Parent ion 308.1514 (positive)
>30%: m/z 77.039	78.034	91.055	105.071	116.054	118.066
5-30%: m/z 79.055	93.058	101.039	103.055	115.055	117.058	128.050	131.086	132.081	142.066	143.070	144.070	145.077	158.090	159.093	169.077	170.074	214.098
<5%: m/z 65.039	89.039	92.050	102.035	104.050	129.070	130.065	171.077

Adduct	[M+H]+
Neutral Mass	307.1433
Candidate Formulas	C14H18FN5O2 (-1.1 ppm), C17H17N5O (+2.6 ppm), C13H22FNO6 (+3.3 ppm), C14H27ClNO2P (-8.7 ppm); 24 CHNOPSFCl formulas within 10 ppm
Formula	C17H17N5O
Smiles	Cc1ccc(-n2nc(C)c(C(=O)Nc3ccccn3)n2)c(C)c1
Name	2-(2,4-dimethylphenyl)-5-methyl-N-(pyridin-2-yl)-2H-1,2,3-triazole-4-carboxamide
Instrument	Bruker timsTOF Pro 2
Collision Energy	60 eV
Ccs	179.2
